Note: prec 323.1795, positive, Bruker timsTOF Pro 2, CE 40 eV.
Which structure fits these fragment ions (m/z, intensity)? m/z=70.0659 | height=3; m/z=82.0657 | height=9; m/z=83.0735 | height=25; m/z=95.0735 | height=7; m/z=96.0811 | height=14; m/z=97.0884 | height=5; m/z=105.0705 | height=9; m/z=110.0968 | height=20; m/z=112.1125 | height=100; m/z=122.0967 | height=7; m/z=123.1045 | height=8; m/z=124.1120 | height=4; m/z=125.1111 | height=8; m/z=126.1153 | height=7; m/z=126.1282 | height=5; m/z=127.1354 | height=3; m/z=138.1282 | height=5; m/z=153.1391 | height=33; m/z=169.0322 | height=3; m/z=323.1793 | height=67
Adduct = [M+H]+
Formula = C17H26N2O2S
Smiles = C1CN(C)CCC12CCN(S(=O)(=O)c1ccccc1CC)C2
